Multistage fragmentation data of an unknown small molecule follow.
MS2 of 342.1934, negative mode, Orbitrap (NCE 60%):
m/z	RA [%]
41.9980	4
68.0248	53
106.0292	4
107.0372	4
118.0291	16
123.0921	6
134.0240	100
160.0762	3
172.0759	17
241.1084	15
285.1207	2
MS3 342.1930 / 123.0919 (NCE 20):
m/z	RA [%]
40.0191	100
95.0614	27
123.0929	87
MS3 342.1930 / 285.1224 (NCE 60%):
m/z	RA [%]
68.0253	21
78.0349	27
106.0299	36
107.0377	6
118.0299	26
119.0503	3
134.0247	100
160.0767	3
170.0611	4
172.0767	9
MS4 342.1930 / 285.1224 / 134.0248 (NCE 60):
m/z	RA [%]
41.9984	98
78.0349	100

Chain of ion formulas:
C18H24N5O2-, minus C11H13N3O2 gives C7H11N2-
C18H24N5O2-, minus C4H9 gives C14H15N5O2-, minus C7H11N4 gives C7H4NO2-
Question: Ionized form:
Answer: [M-H]-
Question: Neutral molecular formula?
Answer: C18H25N5O2
Question: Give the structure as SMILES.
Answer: CCCCOc1ccc(NC(=O)N2CCC(n3ccnn3)CC2)cc1
